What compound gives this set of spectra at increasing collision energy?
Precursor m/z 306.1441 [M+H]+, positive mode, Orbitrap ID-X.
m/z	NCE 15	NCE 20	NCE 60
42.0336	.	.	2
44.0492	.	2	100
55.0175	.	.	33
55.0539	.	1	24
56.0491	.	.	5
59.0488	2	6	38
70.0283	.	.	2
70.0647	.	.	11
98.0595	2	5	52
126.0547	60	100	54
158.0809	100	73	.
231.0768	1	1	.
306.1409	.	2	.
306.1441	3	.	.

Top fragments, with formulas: 98.0595 C5H8NO+, 70.0647 C4H8N+, 59.0488 C3H7O+, 55.0175 C3H3O+, 44.0492 C2H6N+
Predicted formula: C15H19N3O4
Top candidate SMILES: COCCNC(=O)CCc1nc(-c2ccc(OC)cc2)no1
